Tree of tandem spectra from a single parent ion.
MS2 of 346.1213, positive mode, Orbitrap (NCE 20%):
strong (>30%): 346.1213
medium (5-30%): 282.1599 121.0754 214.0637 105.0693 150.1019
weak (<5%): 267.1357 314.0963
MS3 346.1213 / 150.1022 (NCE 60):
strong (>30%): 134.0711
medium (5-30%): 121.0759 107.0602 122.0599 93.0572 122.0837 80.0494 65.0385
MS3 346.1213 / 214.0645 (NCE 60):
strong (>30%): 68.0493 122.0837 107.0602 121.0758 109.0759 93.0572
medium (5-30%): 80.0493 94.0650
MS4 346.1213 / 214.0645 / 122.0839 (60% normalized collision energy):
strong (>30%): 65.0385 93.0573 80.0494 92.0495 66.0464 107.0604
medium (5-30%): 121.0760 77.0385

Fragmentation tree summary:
C17H20N3O3S+, minus C9H8O3S gives C8H12N3+
C17H20N3O3S+, minus C9H8O gives C8H12N3O2S+, minus CH2NO2S gives C7H10N2+
Question: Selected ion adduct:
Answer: [M+H]+
Question: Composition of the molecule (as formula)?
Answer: C17H19N3O3S
Question: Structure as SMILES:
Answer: CC(C(=O)Nc1ccc2c(c1)N(C)S(=O)(=O)N2C)c1ccccc1
